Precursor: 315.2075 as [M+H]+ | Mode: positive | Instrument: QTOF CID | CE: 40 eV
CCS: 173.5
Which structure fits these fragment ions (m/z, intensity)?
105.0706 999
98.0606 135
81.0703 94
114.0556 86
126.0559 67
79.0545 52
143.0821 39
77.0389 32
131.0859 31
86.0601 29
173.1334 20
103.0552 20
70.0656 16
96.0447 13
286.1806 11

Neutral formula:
C19H26N2O2
What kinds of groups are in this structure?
amide, lactam, benzene ring
Write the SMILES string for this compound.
C1CCC(CNC(=O)C2CCC(=O)NC2)(c2cccc(C)c2)C1
